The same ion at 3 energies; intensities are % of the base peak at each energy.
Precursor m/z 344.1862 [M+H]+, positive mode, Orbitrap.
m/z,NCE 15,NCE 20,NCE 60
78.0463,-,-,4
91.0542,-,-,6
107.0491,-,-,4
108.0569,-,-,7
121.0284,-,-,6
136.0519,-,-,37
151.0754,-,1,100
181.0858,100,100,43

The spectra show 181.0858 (C10H13O3+) as the strongest signal at low energy, with 151.0754 (C9H11O2+) taking its place at high energy.
Which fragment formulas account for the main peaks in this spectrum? 181.0858 C10H13O3+, 151.0754 C9H11O2+, 136.0519 C8H8O2+. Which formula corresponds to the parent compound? C20H25NO4. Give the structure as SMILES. COc1cc(OC)c(OC)cc1CNCC1OCCc2ccccc21.
